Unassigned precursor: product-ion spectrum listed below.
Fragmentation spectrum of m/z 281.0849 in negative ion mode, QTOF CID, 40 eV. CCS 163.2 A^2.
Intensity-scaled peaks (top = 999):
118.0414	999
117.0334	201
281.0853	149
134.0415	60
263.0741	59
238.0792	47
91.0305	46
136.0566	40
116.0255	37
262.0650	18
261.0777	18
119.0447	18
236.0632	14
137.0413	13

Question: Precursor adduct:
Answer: [M-H]-
Question: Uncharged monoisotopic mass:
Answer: 282.0917
Question: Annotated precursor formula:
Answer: C15H10FN4O-
Question: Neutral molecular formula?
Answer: C15H11FN4O
Question: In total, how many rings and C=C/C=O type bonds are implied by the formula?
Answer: 12
Question: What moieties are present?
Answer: amide; benzene ring; pyridine; imidazole; aryl fluoride
Question: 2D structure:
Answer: O=C(c1ccnc2nc[nH]c12)N1CCc2ccc(F)cc21
